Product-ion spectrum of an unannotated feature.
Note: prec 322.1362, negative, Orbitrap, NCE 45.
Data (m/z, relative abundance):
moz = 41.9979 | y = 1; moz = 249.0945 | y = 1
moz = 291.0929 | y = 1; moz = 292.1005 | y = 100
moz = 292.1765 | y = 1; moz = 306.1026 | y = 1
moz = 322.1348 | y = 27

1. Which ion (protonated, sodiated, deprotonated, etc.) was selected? [M-H]-
2. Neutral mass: 323.1434
3. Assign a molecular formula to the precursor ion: C19H17FN3O-
4. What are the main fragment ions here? 292.1005 C18H13FN2O-
5. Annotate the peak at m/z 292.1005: C18H13FN2O-
6. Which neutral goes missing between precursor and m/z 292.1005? CH4N
7. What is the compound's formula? C19H18FN3O
8. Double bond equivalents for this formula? 12
9. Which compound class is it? Organoheterocyclic compounds > Indoles and derivatives > Indoles
10. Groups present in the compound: lactam; secondary amine; benzene ring; indole; aryl fluoride
11. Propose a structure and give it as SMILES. CNCc1ccc(-c2[nH]c3cc(F)cc4c3c2CCNC4=O)cc1
12. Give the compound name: Rucaparib
